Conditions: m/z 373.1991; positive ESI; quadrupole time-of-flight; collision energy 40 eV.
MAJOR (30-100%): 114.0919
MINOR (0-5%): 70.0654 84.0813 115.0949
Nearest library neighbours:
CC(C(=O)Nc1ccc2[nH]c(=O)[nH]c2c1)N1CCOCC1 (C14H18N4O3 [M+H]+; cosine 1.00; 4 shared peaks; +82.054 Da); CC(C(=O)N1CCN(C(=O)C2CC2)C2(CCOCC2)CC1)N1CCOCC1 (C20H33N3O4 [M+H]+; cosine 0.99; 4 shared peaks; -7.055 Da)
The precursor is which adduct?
[M+H]+
Which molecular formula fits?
C18H24N6O3
Determine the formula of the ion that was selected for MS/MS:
C18H25N6O3+
Write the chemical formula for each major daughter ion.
114.0919 C6H12NO+; 84.0813 C5H10N+; 70.0654 C4H8N+
Which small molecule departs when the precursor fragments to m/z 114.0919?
C12H13N5O2
Structure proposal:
C1CN(CCn2cc(NC(=O)c3ccc(CNC(N)=O)cc3)cn2)CCO1
